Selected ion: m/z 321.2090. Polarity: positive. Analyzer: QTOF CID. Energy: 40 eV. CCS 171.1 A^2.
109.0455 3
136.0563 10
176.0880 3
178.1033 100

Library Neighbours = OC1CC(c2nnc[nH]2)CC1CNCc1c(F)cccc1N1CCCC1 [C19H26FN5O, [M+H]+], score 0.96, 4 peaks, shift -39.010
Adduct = [M+H]+
Neutral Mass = 320.2012
Formula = C17H25FN4O
Diagnostic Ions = 109.0455 = fluorobenzyl
Rdbe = 7
Smiles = NC(=O)NC1CCN(Cc2c(F)cccc2N2CCCC2)CC1
